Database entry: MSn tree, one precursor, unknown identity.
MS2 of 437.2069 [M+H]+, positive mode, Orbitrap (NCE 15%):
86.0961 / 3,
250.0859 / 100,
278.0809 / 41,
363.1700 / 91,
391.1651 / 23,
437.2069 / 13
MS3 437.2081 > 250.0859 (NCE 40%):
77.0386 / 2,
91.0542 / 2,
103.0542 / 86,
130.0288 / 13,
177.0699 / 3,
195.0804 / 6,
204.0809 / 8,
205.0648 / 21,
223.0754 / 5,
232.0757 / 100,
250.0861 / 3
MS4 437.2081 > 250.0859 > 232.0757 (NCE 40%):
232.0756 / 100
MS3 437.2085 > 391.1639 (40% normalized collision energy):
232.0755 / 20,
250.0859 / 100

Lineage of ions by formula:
C25H29N2O5+ -(C9H17NO3)-> C16H12NO2+ -(H2O)-> C16H10NO+
C25H29N2O5+ -(C2H6O)-> C23H23N2O4+
FORMULA	C25H28N2O5
SMILES	CCOC(=O)C(CC(C)C)NC(=O)C(Cc1ccccc1)N1C(=O)c2ccccc2C1=O
